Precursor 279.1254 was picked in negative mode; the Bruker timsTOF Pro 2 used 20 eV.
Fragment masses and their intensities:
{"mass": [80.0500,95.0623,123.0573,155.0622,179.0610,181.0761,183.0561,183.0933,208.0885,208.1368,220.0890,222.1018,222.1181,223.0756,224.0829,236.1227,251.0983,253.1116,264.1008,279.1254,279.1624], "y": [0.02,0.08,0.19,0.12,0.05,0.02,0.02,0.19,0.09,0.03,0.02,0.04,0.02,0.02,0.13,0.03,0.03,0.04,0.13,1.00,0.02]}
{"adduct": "[M-H]-", "formula": "C16H16N4O", "smiles": "C#CCNC(=O)NC(C)c1ccc(-c2cncnc2)cc1"}
